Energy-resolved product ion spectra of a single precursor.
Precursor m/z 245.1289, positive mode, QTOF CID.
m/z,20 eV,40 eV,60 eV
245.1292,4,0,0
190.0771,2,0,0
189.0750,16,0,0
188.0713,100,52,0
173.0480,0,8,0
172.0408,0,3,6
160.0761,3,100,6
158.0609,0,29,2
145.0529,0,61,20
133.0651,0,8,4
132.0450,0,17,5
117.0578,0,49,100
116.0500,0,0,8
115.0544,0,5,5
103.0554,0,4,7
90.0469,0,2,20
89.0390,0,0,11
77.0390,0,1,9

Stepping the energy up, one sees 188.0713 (C11H10NO2+) lose its lead to 117.0578 (C8H7N+).
1. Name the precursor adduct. [M+H]+
2. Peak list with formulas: 188.0713 C11H10NO2+, 160.0761 C10H10NO+, 158.0609 C10H8NO+, 145.0529 C9H7NO+, 132.0450 C8H6NO+, 117.0578 C8H7N+
3. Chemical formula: C14H16N2O2
4. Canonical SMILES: c12ccc(OC)cc1cc(CNC1CC1)c(O)n2
